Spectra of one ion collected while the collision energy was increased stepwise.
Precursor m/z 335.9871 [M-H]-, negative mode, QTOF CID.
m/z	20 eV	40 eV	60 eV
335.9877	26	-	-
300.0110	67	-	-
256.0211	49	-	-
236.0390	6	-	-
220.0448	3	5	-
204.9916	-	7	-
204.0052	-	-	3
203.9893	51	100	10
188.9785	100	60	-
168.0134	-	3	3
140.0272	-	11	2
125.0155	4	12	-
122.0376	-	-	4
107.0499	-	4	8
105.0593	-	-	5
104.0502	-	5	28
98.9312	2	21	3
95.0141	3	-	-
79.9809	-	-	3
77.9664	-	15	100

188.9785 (C7H6ClO2S-) rules the low-energy spectrum, and 77.9664 (NO2S-) rules the high-energy one.
1. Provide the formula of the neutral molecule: C12H13Cl2NO4S
2. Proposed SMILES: C=C(Cl)CC(NS(=O)(=O)c1ccc(C)cc1Cl)C(=O)O
